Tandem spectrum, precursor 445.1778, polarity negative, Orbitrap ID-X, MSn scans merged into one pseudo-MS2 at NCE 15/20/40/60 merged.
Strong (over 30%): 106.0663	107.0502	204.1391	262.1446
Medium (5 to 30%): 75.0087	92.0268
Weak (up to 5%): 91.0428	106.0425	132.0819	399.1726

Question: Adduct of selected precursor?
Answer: [M+HCOO]-
Question: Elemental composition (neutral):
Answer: C22H25FN2O4
Question: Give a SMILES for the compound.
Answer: Cc1cccc(OCC(=O)NC2CCCC(OC(=O)Nc3ccc(F)cc3)C2)c1
